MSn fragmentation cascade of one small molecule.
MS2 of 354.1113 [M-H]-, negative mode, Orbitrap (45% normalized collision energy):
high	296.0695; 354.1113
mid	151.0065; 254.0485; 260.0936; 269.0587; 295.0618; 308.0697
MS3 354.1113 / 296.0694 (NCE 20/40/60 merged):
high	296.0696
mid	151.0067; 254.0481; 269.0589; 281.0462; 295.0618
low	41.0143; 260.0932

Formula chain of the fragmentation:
C18H17ClN5O-, minus C3H6O gives C15H11ClN5-
- Formula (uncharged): C18H18ClN5O
- Structural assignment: OCCCNc1cc(-c2ccnc(Nc3cccc(Cl)c3)n2)ccn1
